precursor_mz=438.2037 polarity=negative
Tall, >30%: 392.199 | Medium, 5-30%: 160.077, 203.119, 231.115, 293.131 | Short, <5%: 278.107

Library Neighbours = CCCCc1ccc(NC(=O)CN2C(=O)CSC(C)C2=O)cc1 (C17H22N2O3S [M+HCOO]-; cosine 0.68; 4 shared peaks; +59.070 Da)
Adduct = [M+HCOO]-
Candidate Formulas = C23H27N3O3 (+0.6 ppm), C15H31N5O5S (+2.3 ppm), C17H32ClN3O5 (+6.2 ppm), C19H33ClFNO4 (-6.9 ppm), C15H28FN5O6 (+8.0 ppm); 62 CHNOPSFCl formulas within 10 ppm
Formula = C23H27N3O3
Neutral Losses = CH2O2 (formic acid from the adduct) to 392.199
Smiles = CCC(C)NC(=O)c1cccc(CNC(=O)c2ccc3c(c2)NC(=O)C3(C)C)c1
Instrument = Bruker timsTOF Pro 2
Collision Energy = 40 eV
Ccs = 210.2
